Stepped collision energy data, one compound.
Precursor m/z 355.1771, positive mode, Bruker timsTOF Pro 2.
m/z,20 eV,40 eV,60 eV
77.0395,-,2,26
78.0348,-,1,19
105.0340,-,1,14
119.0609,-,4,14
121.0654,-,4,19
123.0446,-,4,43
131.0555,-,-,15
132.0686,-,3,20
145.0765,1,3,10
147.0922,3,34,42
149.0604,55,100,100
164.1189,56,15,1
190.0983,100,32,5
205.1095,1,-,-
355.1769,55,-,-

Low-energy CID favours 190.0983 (C10H12N3O+), whereas high-energy CID favours 149.0604 (C9H9O2+).
- What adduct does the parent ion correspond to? [M+H]+
- Dominant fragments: 190.0983 C10H12N3O+, 164.1189 C9H14N3+, 149.0604 C9H9O2+, 147.0922 C9H11N2+, 145.0765 C9H9N2+, 132.0686 C8H8N2+, 123.0446 C7H7O2+, 121.0654 C8H9O+
- Suggest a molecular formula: C19H22N4O3
- What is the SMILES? c12ccc(CNC(=O)NC3CCN(c4ccccn4)C3)cc1OCCO2
